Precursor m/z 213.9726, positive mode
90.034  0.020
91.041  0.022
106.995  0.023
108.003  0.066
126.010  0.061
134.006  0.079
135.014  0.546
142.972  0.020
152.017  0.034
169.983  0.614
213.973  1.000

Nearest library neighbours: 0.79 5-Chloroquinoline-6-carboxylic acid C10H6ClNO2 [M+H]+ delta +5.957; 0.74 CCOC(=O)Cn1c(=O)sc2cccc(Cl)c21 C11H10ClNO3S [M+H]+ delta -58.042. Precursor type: [M+H]+. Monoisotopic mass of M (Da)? 212.9651. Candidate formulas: C8H4ClNO2S (+0.9 ppm), C7H4NO3PS (+1.8 ppm), C5H5ClFNO3S (-4.4 ppm). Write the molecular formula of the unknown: C8H4ClNO2S. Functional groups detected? carboxylic acid; pyridine; thiophene; aryl chloride. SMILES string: O=C(O)c1sc2ncccc2c1Cl. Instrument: Orbitrap ID-X. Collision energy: stepped or merged NCE 20/45/60.
